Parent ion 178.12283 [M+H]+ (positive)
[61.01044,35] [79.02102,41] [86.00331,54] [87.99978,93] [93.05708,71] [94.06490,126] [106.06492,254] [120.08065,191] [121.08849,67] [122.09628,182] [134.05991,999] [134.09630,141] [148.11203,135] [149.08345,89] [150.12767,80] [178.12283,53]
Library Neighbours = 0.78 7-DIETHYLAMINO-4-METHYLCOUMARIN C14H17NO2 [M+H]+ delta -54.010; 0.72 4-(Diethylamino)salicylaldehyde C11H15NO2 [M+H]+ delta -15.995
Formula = C11H15NO
Fragments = 149.08345 C9H11NO+, 148.11203 C10H14N+, 134.09630 C9H12N+, 134.05991 C8H8NO+, 122.09628 C8H12N+, 120.08065 C8H10N+, 106.06492 C7H8N+, 94.06490 C6H8N+
Neutral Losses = CH2O (formaldehyde) to 148.11203
Class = Benzene and substituted derivatives / Benzoyl derivatives
Groups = aldehyde, aniline nitrogen, benzene ring
Name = 4-(Diethylamino)benzaldehyde
Smiles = C(C)N(CC)c1ccc(C=O)cc1
Instrument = Orbitrap ID-X
Collision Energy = 45% (normalized)
